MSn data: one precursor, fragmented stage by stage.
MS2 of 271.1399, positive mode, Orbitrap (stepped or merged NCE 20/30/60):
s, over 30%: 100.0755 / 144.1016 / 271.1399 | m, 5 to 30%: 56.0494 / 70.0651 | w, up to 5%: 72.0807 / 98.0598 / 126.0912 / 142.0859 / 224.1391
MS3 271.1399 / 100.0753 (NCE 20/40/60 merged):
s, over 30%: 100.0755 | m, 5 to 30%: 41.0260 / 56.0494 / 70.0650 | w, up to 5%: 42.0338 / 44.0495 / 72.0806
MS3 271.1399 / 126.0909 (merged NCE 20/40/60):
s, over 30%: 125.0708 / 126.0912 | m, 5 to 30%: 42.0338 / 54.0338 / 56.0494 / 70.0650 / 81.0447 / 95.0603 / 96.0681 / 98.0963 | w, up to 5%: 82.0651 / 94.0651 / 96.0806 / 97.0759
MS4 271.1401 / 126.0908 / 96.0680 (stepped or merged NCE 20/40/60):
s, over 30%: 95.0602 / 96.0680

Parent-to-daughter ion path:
C11H19N4O4+, minus C6H9N3O3 gives C5H10NO+
C11H19N4O4+, minus C4H7N3O3 gives C7H12NO+
Adduct: [M+H]+
Formula: C11H18N4O4
Class: Imidazoles
Name: Morinidazole (R enantiomer)
Smiles: Cc1ncc([N+](=O)[O-])n1CC(O)CN1CCOCC1
